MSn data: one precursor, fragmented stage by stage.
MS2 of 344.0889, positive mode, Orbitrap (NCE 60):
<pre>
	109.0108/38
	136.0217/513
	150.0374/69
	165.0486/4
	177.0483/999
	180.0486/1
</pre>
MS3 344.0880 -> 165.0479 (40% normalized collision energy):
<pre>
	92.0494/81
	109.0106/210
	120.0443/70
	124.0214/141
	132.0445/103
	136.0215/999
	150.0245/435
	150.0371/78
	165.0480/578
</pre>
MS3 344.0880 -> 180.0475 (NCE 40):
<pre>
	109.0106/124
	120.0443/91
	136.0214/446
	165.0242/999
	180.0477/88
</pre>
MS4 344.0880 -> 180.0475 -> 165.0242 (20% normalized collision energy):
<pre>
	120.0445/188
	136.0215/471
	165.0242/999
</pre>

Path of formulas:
C17H18N3OS2+ -(C9H9NOS)-> C8H9N2S+
C17H18N3OS2+ -(C8H8N2S)-> C9H10NOS+ -(CH3)-> C8H7NOS+
ADDUCT	[M+H]+
FORMULA	C17H17N3OS2
SMILES	CSc1ccccc1NC(=O)CN(C)c1nc2ccccc2s1
